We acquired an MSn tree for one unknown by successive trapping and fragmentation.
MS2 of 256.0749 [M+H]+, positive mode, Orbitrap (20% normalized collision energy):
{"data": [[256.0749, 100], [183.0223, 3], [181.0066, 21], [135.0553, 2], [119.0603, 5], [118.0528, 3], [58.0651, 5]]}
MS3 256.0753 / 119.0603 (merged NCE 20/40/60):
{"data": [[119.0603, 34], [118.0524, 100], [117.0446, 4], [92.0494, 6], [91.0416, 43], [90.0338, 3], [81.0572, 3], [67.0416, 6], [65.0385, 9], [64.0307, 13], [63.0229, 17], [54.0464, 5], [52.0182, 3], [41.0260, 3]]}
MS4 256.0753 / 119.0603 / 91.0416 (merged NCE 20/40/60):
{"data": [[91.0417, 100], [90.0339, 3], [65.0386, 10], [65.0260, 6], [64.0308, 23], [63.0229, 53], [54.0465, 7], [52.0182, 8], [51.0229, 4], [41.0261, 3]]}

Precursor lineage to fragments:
C10H14N3O3S+, minus C3H7NO3S gives C7H7N2+, minus CH2N gives C6H5N+
1. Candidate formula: C10H13N3O3S
2. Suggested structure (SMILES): CC(O)CNS(=O)(=O)c1c[nH]c2ncccc12
